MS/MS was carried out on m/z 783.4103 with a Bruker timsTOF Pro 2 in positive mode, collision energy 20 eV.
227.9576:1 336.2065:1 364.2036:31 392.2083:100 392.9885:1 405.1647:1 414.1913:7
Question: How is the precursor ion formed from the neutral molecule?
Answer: [2M+H]+
Question: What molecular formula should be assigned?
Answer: C22H25N5O2
Question: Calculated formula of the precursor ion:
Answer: C44H51N10O4+
Question: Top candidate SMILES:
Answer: C(C(=O)N1CCC(c2cccc(OC)c2)C1(C)C)n1nnc(-c2ccccc2)n1
